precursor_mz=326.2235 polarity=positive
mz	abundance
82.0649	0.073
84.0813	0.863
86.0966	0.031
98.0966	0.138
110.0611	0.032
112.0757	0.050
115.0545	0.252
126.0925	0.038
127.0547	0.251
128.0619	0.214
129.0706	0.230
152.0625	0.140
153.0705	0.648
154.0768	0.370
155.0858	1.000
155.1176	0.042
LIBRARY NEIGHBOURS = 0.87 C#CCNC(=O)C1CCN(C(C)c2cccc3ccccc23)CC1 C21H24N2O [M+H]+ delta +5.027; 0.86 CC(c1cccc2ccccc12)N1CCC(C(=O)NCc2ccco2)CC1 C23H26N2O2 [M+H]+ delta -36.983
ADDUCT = [M+H]+
CANDIDATE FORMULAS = C17H28FN3O2 (-1.0 ppm), C20H27N3O (+2.5 ppm), C10H28FN9S (-3.1 ppm), C15H27F4N3 (+6.5 ppm); 16 CHNOPSFCl formulas within 10 ppm
FORMULA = C20H27N3O
FRAGMENTS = 155.0858 C12H11+; 154.0768 C12H10+; 153.0705 C12H9+; 152.0625 C12H8+; 129.0706 C10H9+; 128.0619 C10H8+; 127.0547 C10H7+; 84.0813 C5H10N+
RDBE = 9
SMILES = C(Cc1ccc2ccccc2c1)NC(=O)N1CCC(CN(C)C)C1
INSTRUMENT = Bruker timsTOF Pro 2
COLLISION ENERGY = 60 eV
CCS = 170.7
